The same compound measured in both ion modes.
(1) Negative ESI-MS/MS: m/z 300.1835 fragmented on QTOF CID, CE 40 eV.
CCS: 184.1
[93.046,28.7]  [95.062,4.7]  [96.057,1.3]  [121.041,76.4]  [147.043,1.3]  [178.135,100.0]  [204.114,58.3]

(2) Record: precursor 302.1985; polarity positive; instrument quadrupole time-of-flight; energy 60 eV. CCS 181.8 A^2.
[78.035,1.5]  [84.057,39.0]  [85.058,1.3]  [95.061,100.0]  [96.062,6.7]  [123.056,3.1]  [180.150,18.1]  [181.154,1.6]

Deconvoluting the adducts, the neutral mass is 301.1908 from 300.1835 as [M-H]-, 301.1912 from 302.1985 as [M+H]+.
- Assigned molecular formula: C16H23N5O
- Exercise: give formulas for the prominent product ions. from the [M+H]+ precursor, 180.150 C10H18N3+; 123.056 C6H7N2O+; 95.061 C5H7N2+; 84.057 C3H6N3+
- Structure, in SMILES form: Cc1cc(CC(=O)Nc2cc(C3CCCCCC3)[nH]n2)n[nH]1
